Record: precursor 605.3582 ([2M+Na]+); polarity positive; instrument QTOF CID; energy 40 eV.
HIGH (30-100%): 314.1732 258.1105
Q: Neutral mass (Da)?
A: 291.1834
Q: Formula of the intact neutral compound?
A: C17H25NO3
Q: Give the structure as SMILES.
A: CC(C)(C)Oc1ccccc1CNC(=O)C1CCCOC1
